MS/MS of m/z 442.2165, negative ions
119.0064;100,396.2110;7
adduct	[M+HCOO]-
neutral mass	397.2177
formula	C20H29F2N3O3
neutral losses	CH2O2 (formic acid from the adduct) to 396.2110
groups	amide
smiles	C(C)(C)(C)OC1CC(CC(=O)NC2(c3noc(C(F)F)n3)CCC2)C12CCC2
name	2-[3-(tert-butoxy)spiro[3.3]heptan-1-yl]-N-{1-[5-(difluoromethyl)-1,2,4-oxadiazol-3-yl]cyclobutyl}acetamide
instrument	Bruker timsTOF Pro 2
collision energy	40 eV
ccs	205.0
